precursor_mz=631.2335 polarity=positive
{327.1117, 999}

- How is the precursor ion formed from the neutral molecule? [2M+Na]+
- What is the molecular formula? C16H17FN2O3
- Formula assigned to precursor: C32H34F2N4NaO6+
- Instrument: Bruker timsTOF Pro 2
- Collision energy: 20 eV
- CCS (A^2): 249.7
